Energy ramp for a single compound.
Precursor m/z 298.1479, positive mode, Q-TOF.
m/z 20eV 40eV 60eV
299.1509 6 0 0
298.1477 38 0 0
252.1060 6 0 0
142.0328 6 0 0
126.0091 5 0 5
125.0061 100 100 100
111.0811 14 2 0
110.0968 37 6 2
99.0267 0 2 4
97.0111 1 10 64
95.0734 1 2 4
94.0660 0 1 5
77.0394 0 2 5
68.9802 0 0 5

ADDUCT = [M+H]+
FRAGMENTS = 125.0061 C6H5OS+, 111.0811 C7H11O+, 110.0968 C7H12N+, 97.0111 C5H5S+
FORMULA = C15H23NO3S
SMILES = C(C)OC1CC(CO)(NC(=O)c2cscc2C)C1(C)C
